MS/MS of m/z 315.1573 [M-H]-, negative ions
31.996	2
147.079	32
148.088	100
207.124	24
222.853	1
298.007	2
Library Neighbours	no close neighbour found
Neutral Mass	316.1648
Formula	C15H20N6O2
Fragments	207.124 C10H15N4O-, 148.088 C8H10N3-
Smiles	COC1CC(c2nc(C3CC3)n[nH]2)N(C(=O)c2cn[nH]c2C)C1
Instrument	Bruker timsTOF Pro 2
Collision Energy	60 eV
Ccs	196.1
